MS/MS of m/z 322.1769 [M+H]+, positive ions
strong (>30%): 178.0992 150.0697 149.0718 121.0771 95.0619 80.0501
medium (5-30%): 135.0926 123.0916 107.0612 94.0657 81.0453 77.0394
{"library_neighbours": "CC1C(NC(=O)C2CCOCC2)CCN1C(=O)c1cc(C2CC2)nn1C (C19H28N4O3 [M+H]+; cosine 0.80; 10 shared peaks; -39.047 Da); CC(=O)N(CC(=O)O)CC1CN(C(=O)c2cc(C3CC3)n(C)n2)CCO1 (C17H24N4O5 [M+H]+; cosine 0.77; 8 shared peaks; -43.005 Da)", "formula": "C16H23N3O4", "smiles": "C1(c2cc(C(=O)NCC(C(=O)O)C3CCOCC3)nn2C)CC1", "instrument": "Bruker timsTOF Pro 2", "collision_energy": "60 eV", "ccs": "183.2"}
